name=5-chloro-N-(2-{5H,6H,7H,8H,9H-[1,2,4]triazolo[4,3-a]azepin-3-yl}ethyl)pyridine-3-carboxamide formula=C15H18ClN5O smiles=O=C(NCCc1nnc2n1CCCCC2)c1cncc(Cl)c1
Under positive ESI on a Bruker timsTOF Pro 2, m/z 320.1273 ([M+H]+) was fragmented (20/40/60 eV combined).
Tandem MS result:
High (30-100%): m/z 164.119 [C9H14N3+] / 320.128 [C15H19ClN5O+]
Mid (5-30%): m/z 108.056 [C5H6N3+] / 109.064 / 111.995 [C5H3ClN+] / 122.072 [C6H8N3+]
Low (0-5%): m/z 136.087 [C7H10N3+] / 139.990 [C6H3ClNO+] / 302.117 [C15H17ClN5+]
